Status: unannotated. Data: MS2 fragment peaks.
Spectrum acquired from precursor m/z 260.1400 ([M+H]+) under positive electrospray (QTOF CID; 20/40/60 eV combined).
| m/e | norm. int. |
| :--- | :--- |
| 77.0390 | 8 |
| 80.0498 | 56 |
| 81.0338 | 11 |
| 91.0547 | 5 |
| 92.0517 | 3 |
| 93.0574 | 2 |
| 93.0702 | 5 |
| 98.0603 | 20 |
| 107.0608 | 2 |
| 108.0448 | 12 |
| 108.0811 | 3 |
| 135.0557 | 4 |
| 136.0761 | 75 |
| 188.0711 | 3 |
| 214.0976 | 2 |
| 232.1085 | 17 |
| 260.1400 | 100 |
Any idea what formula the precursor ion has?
C14H18N3O2+
Assignment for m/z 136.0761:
C8H10NO+
Composition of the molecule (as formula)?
C14H17N3O2
Can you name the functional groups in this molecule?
pyridine; pyrimidine
Structural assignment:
CCOc1cccc(Cn2cnc(CC)cc2=O)n1
